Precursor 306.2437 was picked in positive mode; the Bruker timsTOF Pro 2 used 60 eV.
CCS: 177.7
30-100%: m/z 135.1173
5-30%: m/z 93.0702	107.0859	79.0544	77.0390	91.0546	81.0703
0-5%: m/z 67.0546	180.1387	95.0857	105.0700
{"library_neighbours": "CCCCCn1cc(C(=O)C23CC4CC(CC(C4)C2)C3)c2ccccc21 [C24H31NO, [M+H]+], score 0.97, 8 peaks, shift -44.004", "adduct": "[M+H]+", "neutral_mass": "305.2355", "candidate_formulas": "C12H31N7S (+0.8 ppm), C19H31NO2 (+3.1 ppm), C16H35NO2S (-8.0 ppm), C14H29F2N5 (-8.8 ppm); 7 CHNOPSFCl formulas within 10 ppm", "formula": "C19H31NO2", "fragments": "135.1173 C10H15+; 107.0859 C8H11+; 93.0702 C7H9+; 79.0544 C6H7+; 77.0390 C6H5+", "smiles": "COCCC1(CNC(=O)C23CC4CC(CC(C4)C2)C3)CCC1", "name": "N-{[1-(2-methoxyethyl)cyclobutyl]methyl}adamantane-1-carboxamide"}
